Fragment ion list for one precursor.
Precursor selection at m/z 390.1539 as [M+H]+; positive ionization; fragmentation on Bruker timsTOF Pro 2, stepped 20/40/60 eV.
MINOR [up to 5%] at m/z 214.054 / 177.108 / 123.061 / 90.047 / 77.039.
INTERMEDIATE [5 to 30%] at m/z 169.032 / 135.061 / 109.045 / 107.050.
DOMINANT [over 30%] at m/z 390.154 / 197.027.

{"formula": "C21H24FNO3S", "smiles": "c1c(S(C)(=O)=O)ccc(C)c1C(=O)N1CCCC1(C)Cc1ccccc1F"}
